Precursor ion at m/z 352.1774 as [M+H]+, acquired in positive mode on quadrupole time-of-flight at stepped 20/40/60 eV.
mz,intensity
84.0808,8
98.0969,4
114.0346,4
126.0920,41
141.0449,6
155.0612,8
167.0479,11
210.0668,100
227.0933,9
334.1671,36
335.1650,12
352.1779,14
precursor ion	C19H22N5O2+
diagnostic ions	84.0808 = tetrahydropyridinium (piperidine type)
formula	C19H21N5O2
rdbe	12
groups	amide; lactam; nitrile; benzene ring; pyrazole
smiles	Cc1cc(C(=O)NC2CCC(=O)NC2(C)C)nn1-c1cccc(C#N)c1
